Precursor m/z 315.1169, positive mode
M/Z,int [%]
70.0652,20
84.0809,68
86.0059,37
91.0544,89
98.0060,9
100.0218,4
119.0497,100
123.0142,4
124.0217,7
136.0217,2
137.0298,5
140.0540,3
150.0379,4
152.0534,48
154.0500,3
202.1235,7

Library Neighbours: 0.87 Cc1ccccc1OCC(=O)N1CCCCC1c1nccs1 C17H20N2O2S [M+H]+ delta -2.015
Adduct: [M+H]+
Neutral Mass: 314.1089
Formula: C17H18N2O2S
Fragments: 119.0497 C8H7O+, 91.0544 C7H7+, 84.0809 C5H10N+
Smiles: O=C(C1Cc2ccccc2O1)N1CCCCC1c1nccs1
Name: 1-(2,3-dihydro-1-benzofuran-2-carbonyl)-2-(1,3-thiazol-2-yl)piperidine
Instrument: Bruker timsTOF Pro 2
Collision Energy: 40 eV
Ccs: 168.4
